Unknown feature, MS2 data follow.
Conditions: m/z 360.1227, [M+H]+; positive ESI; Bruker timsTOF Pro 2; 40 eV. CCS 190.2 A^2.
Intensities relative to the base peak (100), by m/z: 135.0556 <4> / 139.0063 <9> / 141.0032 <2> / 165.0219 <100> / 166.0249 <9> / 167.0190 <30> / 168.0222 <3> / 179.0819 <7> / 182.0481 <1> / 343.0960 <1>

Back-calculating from [M+H]+, 360.1227 - 1.0073 yields a neutral mass of 359.1154 Da.
The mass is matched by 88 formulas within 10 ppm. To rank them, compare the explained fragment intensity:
C12H15F2N7O4 +0.2 ppm, 100%
C14H21N3O6S +0.9 ppm, 100%
C17H18ClN5O2 +1.5 ppm, 100%
C16H18N5O3P +1.9 ppm, 100%
C15H14FN7O3 +3.4 ppm, 100%
Candidates C17H18ClN5O2 and C12H15F2N7O4 explain the spectrum equally; C17H18ClN5O2 is correct (+1.5 ppm, RDBE 11).
Breaking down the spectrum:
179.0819 C9H11N2O2+, loss of C8H8ClN3
165.0219 C8H6ClN2+, loss of C9H13N3O2
135.0556 C7H7N2O+, loss of C10H12ClN3O
Assign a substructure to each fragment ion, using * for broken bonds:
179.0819 *C(=O)c1n[nH]c2c1CC(C)OC2C
165.0219 *Cc1cn2cc(Cl)ccc2n1
Best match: CC1Cc2c(C(=O)NCc3cn4cc(Cl)ccc4n3)n[nH]c2C(C)O1 [C17H18ClN5O2]
